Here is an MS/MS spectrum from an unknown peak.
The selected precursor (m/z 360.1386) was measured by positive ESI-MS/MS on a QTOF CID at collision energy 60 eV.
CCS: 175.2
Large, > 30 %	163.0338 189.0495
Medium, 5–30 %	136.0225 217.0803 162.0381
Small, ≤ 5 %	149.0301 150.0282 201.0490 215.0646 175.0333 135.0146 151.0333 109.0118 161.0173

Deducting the [M+H]+ adduct from the precursor gives 360.1386 - 1.0073 = 359.1313 Da.
Mass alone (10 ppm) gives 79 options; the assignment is C18H21N3O3S, error +2.7 ppm, RDBE 10.
Peak-by-peak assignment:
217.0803 C12H13N2S+, loss of C6H9NO3
189.0495 C10H9N2S+, loss of C8H13NO3
163.0338 C8H7N2S+, loss of C10H15NO3
162.0381 C9H8NS+, loss of C9H14N2O3
136.0225 C7H6NS+, loss of C11H16N2O3
Give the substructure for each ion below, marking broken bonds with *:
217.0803 *C1CCN(c2nc3ccccc3s2)CC1
136.0225 *c1nc2ccccc2s1
So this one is (2R)-1-[1-(1,3-benzothiazol-2-yl)piperidine-4-carbonyl]pyrrolidine-2-carboxylic acid, C18H21N3O3S, with SMILES c1cccc2nc(N3CCC(C(=O)N4CCCC4C(=O)O)CC3)sc12.
